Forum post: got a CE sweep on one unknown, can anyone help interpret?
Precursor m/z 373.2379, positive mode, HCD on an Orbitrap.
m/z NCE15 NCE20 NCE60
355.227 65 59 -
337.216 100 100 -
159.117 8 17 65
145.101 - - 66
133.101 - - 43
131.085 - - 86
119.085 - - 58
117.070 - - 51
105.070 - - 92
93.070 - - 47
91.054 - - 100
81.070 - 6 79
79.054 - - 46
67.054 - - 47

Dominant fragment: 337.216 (C23H29O2+) at low energy, 91.054 (C7H7+) at high energy.
{"adduct": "[M+H]+", "formula": "C23H32O4", "np_class": "Terpenoids / Steroids / Cardenolides", "smiles": "CC12CCC(O)CC1=CCC1C2CCC2(C)C(C3=CC(=O)OC3)CCC12O", "name": "Xysmalogenin", "reported_from": "Periploca sepium, Gomphocarpus sinaicus, Asclepias syriaca, among others"}
